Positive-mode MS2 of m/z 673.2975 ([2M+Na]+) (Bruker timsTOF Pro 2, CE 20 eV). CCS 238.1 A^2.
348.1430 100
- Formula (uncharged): C17H19N5O2
- Give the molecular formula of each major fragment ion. 348.1430 C17H19N5NaO2+
